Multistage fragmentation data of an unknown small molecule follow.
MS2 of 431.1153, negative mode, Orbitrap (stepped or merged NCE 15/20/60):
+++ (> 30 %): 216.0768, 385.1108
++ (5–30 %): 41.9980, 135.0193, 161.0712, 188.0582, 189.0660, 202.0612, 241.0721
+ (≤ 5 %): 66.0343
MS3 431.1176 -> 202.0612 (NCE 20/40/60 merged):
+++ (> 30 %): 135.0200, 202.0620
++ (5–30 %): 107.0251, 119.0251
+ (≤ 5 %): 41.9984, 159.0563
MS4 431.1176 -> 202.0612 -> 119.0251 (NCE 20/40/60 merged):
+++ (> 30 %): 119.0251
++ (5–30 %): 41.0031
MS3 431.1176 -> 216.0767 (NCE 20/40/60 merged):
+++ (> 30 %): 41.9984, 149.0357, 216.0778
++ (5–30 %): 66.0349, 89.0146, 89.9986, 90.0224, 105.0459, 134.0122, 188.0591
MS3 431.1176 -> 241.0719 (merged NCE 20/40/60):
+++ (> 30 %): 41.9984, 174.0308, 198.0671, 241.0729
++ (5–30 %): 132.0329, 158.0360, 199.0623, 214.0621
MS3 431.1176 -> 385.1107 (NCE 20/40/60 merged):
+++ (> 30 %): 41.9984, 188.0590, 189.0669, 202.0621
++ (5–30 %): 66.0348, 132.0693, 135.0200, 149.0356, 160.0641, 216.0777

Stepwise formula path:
C20H17F2N4O5- -(C10H9F2NO3)-> C10H8N3O2- -(C4H5NO)-> C6H3N2O-
C20H17F2N4O5- -(C9H7F2NO3)-> C11H10N3O2-
C20H17F2N4O5- -(C8H8F2O3)-> C12H9N4O2-
C20H17F2N4O5- -(CH2O2)-> C19H15F2N4O3-
1. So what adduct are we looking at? [M+HCOO]-
2. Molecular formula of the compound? C19H16F2N4O3
3. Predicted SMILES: O=C(Cn1cc(-c2nc(C3CC3)no2)ccc1=O)NCc1ccc(F)cc1F
